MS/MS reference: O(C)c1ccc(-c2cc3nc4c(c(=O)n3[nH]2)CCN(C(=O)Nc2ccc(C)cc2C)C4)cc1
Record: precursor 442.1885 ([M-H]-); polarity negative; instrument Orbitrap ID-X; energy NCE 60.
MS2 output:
above 30% of base peak: [280.096]
5-30%: [251.081, 295.119 [C16H15N4O2-]]
below 5%: [223.087, 252.090, 279.088 [C15H11N4O2-]]
